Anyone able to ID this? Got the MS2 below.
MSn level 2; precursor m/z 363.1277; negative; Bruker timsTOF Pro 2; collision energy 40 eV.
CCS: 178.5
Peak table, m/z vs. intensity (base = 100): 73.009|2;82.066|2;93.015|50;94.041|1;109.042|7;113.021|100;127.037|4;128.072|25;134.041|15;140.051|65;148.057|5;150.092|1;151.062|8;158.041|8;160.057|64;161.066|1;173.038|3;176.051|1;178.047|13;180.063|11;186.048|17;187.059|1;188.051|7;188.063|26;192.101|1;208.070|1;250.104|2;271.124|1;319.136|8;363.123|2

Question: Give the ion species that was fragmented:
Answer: [M-H]-
Question: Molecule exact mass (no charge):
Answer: 364.1347
Question: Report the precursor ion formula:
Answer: C17H17F2N4O3-
Question: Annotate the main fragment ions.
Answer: 188.063 C10H7FN3-; 128.072 C6H10NO2-; 113.021 C6H3F2-
Question: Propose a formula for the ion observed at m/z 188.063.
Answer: C10H7FN3-
Question: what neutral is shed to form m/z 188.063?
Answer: C7H10FNO3
Question: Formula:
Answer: C17H18F2N4O3
Question: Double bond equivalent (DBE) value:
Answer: 10
Question: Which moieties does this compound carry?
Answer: carboxylic acid, amide, benzene ring, piperidine, aryl fluoride
Question: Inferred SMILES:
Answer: Fc1cc(F)ccc1Cn1nnc(C(=O)N2CCCC(C(=O)O)C2)c1C
